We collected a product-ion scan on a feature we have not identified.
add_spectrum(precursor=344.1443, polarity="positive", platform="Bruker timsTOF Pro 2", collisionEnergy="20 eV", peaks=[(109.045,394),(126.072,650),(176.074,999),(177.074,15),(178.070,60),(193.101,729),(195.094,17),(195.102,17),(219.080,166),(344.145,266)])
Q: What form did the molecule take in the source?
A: [M+H]+
Q: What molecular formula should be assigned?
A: C15H22FN3O3S
Q: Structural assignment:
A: CS(=O)(=O)N1CCC(CNC(=O)NCc2ccccc2F)CC1
